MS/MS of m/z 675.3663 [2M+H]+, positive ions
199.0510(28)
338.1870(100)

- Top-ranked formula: C20H23N3O2
- Peak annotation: 338.1870 C20H24N3O2+, 199.0510 C11H7N2O2+
- Assigned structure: O=C(c1cccc(Oc2cnccn2)c1)N1CCCC2CCCCC21
- Putative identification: (4aR,8aR)-1-[3-(pyrazin-2-yloxy)benzoyl]-decahydroquinoline
- Instrument: Bruker timsTOF Pro 2
- CE: 20/40/60 eV combined
- CCS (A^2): 257.5
